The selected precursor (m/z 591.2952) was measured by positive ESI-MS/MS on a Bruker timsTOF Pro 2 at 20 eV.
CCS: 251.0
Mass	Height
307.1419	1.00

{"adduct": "[2M+Na]+", "formula": "C17H20N2O2", "fragments": "307.1419 C17H20N2NaO2+", "rdbe": "9"}
